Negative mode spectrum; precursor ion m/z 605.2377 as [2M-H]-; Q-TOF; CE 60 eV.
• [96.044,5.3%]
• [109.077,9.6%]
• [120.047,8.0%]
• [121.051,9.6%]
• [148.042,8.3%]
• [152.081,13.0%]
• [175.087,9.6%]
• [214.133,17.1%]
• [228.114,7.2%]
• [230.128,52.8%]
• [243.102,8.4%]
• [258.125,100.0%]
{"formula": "C15H17N3O4", "rdbe": "9", "smiles": "CCc1nn(C)cc1C(=O)N1CCc2occc2C1C(=O)O", "name": "5-(3-ethyl-1-methyl-1H-pyrazole-4-carbonyl)-4H,5H,6H,7H-furo[3,2-c]pyridine-4-carboxylic acid"}
